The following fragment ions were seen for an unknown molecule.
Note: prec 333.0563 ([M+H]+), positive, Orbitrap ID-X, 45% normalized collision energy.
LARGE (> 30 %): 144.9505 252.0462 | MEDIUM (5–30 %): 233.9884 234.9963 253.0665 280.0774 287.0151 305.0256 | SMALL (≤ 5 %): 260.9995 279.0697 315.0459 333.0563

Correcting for [M+H]+, the parent compound comes out at 333.0563 - 1.0073 = 332.0490 Da.
Neutral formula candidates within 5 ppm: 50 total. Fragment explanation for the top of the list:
C14H15Cl2FN2O2 -1.3 ppm, 55%
C10H18FO7PS -1.4 ppm, 79%
C14H13N4O2PS -2.0 ppm, 96%
C15H13ClN4OS -2.5 ppm, 100%
C9H12ClF3N4O4 -2.7 ppm, 53%
m/z 280.0774 cannot arise from C14H13N4O2PS, but from C15H13ClN4OS it is readily C15H12N4S+.
Most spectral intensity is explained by C15H13ClN4OS; it sits at -2.5 ppm with RDBE 11.
Can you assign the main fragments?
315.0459 C15H12ClN4S+, loss of water (H2O)
305.0256 C13H10ClN4OS+, loss of ethylene (C2H4)
287.0151 C13H8ClN4S+, loss of C2H6O
280.0774 C15H12N4S+, loss of ClH2O
260.9995 C11H6ClN4S+, loss of C4H8O
144.9505 C5H2ClOS+, loss of C10H12N4
Fragment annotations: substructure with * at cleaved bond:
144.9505 *C(=O)c1ccc(Cl)s1
Identified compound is 5-CHLORO-N-{3-CYCLOBUTYL-[1,2,4]TRIAZOLO[4,3-A]PYRIDIN-8-YL}THIOPHENE-2-CARBOXAMIDE; C15H13ClN4OS; O=C(Nc1cccn2c(C3CCC3)nnc12)c1ccc(Cl)s1
